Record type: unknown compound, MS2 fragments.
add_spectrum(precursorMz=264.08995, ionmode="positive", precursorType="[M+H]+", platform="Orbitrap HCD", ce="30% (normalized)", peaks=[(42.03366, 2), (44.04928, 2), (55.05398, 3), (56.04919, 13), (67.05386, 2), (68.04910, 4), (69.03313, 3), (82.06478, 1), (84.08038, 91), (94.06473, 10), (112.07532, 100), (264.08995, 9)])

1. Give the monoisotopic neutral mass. 263.0825
2. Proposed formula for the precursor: C13H15ClN3O+
3. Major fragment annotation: 84.08038 C5H10N+, 68.04910 C4H6N+, 56.04919 C3H6N+
4. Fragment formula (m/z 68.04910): C4H6N+
5. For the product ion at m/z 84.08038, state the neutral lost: C8H5ClN2O
6. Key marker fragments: 84.08038 = tetrahydropyridinium (piperidine type)
7. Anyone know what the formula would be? C13H14ClN3O
8. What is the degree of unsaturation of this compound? 8
9. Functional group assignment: secondary amine; benzene ring; piperidine; aryl chloride
10. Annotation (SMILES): Clc1ccc(-c2noc(C3CCNCC3)n2)cc1
